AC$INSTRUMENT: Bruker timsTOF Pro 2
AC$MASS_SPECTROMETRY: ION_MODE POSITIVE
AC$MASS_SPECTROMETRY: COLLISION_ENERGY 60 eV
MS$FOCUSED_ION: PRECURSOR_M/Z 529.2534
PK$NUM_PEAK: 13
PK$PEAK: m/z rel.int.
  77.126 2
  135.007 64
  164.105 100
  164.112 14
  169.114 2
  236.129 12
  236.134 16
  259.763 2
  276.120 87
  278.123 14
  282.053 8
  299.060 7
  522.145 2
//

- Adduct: [2M+Na]+
- Formula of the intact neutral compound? C13H19NO4
- Which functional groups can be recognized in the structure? carboxylic acid; amide
- Propose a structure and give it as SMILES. O=C(O)C1CC1C(=O)N(CC1CCOC1)C1CC1
- Compound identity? 2-{cyclopropyl[(oxolan-3-yl)methyl]carbamoyl}cyclopropane-1-carboxylic acid
